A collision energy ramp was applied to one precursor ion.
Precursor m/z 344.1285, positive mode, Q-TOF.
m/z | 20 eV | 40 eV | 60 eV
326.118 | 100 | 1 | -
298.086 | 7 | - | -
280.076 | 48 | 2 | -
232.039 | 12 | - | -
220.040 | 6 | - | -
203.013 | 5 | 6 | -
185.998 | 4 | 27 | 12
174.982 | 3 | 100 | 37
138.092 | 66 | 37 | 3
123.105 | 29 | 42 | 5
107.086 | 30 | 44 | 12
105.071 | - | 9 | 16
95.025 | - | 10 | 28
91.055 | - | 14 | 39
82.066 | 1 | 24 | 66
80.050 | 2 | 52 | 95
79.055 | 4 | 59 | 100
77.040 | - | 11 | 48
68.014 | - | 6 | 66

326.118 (C14H20N3O4S+) is most intense at low collision energy but is overtaken by 79.055 (C6H7+) at high collision energy.
{"adduct": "[M+H]+", "fragments": "326.118 C14H20N3O4S+, 280.076 C12H14N3O3S+, 232.039 C7H10N3O4S+, 185.998 C5H4N3O3S+, 174.982 C4H3N2O4S+, 138.092 C8H12NO+, 123.105 C8H13N+, 107.086 C8H11+", "formula": "C14H21N3O5S", "smiles": "CCOC(=O)c1cn[nH]c1S(=O)(=O)N1CCC2CCC(O)C1C2"}
